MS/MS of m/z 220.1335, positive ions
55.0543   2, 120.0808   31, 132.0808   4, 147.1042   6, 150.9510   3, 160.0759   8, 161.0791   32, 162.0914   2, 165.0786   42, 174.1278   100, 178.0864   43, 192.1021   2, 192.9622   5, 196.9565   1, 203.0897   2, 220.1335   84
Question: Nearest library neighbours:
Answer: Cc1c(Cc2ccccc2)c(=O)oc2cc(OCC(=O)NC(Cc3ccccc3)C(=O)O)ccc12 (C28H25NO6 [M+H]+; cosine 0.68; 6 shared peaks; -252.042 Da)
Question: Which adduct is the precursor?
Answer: [M+H]+
Question: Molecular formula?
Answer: C13H17NO2
Question: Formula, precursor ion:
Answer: C13H18NO2+
Question: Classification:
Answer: Phenylpropanoids and polyketides > Phenylpropanoic acids
Question: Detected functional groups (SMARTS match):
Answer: carboxylic acid; aniline nitrogen; benzene ring
Question: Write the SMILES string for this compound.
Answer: CC(C(=O)O)c1ccc(NCC(=C)C)cc1
Question: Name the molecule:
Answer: alminoprofen
Question: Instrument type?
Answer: Orbitrap ID-X
Question: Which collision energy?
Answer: NCE 20
